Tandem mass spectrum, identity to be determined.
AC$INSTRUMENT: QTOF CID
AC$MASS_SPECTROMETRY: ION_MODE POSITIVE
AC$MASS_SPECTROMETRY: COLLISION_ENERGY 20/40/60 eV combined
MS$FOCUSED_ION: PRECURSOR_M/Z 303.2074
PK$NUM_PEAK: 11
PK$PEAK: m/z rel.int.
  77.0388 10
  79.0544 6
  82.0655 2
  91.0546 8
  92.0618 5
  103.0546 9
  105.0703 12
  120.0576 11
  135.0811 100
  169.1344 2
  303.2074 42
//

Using [M+H]+, the arithmetic 303.2074 - 1.0073 gives 302.2001 Da for M.
Exam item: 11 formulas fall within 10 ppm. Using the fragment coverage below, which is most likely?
C18H26N2O2 +2.3 ppm, 97%
C8H24F2N8O2 +3.6 ppm, 63%
C13H27ClN6 +5.1 ppm, 72%
C11H23FN8O +7.4 ppm, 95%
C13H24F2N6 -9.7 ppm, 26%
The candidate C18H26N2O2 wins on explained fragment intensity; error +2.3 ppm, RDBE 7.
Interpreting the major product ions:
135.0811 C9H11O+, loss of C9H16N2O
120.0576 C8H8O+, loss of C10H19N2O
105.0703 C8H9+, loss of C10H18N2O2
103.0546 C8H7+, loss of C10H20N2O2
77.0388 C6H5+, loss of C12H22N2O2; phenyl
Likely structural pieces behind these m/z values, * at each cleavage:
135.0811 *Cc1ccc(C)c(OC)c1
120.0576 *c1ccc(C)c(OC)c1
105.0703 *Cc1ccc(C)c(*)c1
103.0546 *Cc1ccc(C)c(*)c1
Here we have N-{1-[(3-methoxy-4-methylphenyl)methyl]piperidin-4-yl}cyclopropanecarboxamide, C18H26N2O2, whose SMILES is COc1cc(CN2CCC(NC(=O)C3CC3)CC2)ccc1C.
